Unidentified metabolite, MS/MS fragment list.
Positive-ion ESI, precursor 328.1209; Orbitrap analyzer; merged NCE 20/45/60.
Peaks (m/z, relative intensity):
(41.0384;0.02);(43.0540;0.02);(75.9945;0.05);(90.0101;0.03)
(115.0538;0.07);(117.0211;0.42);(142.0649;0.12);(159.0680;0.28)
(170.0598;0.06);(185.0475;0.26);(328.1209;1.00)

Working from [M+H]+: M = 328.1209 - 1.0073 = 327.1136 Da.
formula_candidates=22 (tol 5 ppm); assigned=C18H18ClN3O; error=-0.7 ppm; rdbe=11
Main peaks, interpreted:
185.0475 C8H10ClN2O+, loss of C10H9N
170.0598 C11H8NO+, loss of C7H11ClN2
159.0680 C7H12ClN2+, loss of C11H7NO
142.0649 C10H8N+, loss of C8H11ClN2O
117.0211 C4H6ClN2+, loss of C14H13NO
The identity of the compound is CCCc1nn(C)c(C(=O)Nc2cccc3ccccc23)c1Cl, formula C18H18ClN3O.
